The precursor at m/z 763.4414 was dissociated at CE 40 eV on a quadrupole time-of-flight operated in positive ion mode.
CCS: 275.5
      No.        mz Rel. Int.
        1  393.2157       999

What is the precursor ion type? [2M+Na]+. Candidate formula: C22H30N2O3. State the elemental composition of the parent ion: C44H60N4NaO6+. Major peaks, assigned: 393.2157 C22H30N2NaO3+.
